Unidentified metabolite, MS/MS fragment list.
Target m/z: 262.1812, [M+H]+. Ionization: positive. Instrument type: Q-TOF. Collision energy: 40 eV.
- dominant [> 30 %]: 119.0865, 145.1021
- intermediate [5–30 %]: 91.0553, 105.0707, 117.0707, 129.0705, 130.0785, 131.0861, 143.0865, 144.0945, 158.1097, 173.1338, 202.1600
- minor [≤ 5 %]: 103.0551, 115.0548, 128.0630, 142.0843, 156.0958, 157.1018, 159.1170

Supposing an [M+H]+ ion, M works out to 262.1812 - 1.0073 = 261.1739 Da.
With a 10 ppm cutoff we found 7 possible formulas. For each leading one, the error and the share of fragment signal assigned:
C13H24FNO3 -0.4 ppm, 3%
C9H23N7S +1.4 ppm, 1%
C16H23NO2 +4.0 ppm, 98%
C11H21F2N5 -9.9 ppm, 27%
C9H20FN7O +9.9 ppm, 53%
The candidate C16H23NO2 wins on explained fragment intensity; error +4.0 ppm, RDBE 6.
Product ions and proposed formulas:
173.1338 C13H17+, loss of C3H7NO2
158.1097 C12H14+, loss of C4H10NO2
145.1021 C11H13+, loss of C5H11NO2
143.0865 C11H11+, loss of C5H13NO2
131.0861 C10H11+, loss of C6H13NO2
119.0865 C9H11+, loss of C7H13NO2
91.0553 C7H7+, loss of C9H17NO2; benzyl/tropylium
We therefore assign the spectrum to Cc1cccc(C2CCCCN2CCC(=O)O)c1C, a compound of formula C16H23NO2.
